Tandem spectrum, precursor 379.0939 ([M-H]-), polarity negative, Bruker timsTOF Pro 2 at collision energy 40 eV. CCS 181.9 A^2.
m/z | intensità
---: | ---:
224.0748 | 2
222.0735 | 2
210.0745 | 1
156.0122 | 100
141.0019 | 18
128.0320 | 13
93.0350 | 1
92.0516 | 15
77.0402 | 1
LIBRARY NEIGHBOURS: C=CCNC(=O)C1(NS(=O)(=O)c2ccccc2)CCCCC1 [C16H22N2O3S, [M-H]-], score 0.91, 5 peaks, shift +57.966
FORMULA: C18H18F2N2O3S
FRAGMENTS: 156.0122 C6H6NO2S-, 141.0019 C6H5O2S-, 128.0320 C6H4F2N-
RDBE: 10
SMILES: O=C(Nc1ccc(F)c(F)c1)C1CCN(S(=O)(=O)c2ccccc2)CC1
